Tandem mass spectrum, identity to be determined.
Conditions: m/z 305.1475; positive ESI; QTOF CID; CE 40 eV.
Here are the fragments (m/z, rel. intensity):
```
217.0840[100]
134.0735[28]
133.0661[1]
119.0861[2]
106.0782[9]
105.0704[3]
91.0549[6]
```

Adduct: [M+H]+
Neutral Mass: 304.1399
Precursor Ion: C14H20F3N2O2+
Fragments: 217.0840 C11H12F3O+, 106.0782 C8H10+
Formula: C14H19F3N2O2
Rdbe: 5
Groups: amide; tertiary amine; benzene ring; trifluoromethyl
Smiles: Cc1cc(CN(C)CC(N)=O)cc(C)c1OCC(F)(F)F
Name: 2-({[3,5-dimethyl-4-(2,2,2-trifluoroethoxy)phenyl]methyl}(methyl)amino)acetamide
